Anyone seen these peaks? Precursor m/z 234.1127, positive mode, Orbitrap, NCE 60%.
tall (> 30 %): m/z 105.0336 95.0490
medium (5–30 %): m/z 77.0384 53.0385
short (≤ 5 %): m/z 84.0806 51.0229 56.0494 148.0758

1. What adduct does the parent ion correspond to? [M+H]+
2. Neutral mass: 233.1052
3. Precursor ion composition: C13H16NO3+
4. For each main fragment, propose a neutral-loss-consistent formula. 105.0336 C7H5O+, 95.0490 C6H7O+, 77.0384 C6H5+
5. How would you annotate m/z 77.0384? C6H5+
6. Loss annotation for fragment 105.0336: C6H11NO2
7. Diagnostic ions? 105.0336 = benzoyl, 84.0806 = tetrahydropyridinium (piperidine type), 77.0384 = phenyl
8. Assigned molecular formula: C13H15NO3
9. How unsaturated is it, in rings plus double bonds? 7
10. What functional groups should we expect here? carboxylic acid; amide; benzene ring; piperidine
11. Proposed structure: O=C(O)C1CCCN(C(=O)c2ccccc2)C1
